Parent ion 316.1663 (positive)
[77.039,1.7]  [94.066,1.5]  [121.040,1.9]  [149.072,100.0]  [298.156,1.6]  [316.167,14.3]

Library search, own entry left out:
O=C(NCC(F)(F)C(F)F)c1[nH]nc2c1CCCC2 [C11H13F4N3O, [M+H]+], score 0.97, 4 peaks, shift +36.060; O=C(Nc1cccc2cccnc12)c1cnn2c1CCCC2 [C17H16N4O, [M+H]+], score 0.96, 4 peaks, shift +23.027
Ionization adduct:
[M+H]+
Formula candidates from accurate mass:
C10H27ClN5O2P (-0.2 ppm), C17H21N3O3 (+2.3 ppm), C14H25ClF3NO (+4.3 ppm); 34 CHNOPSFCl formulas within 10 ppm
Give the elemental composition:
C17H21N3O3
Parent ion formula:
C17H22N3O3+
What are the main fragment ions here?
149.072 C8H9N2O+
Proposed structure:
Cc1cc(NC(=O)c2[nH]nc3c2CCCC3)ccc1OCCO
Which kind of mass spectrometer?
Bruker timsTOF Pro 2
Energy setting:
stepped 20/40/60 eV
Collision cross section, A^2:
182.6
